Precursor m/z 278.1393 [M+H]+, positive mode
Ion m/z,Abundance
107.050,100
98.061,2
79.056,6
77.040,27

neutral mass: 277.1314
candidate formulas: C15H19NO4 (+2.2 ppm), C13H16FN5O (-6.7 ppm), C8H16FN7O3 (+7.8 ppm); 16 CHNOPSFCl formulas within 10 ppm
formula: C15H19NO4
fragments: 107.050 C7H7O+; 79.056 C6H7+; 77.040 C6H5+
diagnostic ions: 107.050 = hydroxybenzyl, 77.040 = phenyl
rdbe: 7
smiles: CCOc1ccc(CC(=O)N2CCC(C(=O)O)C2)cc1
instrument: Bruker timsTOF Pro 2
collision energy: 60 eV
ccs: 168.3
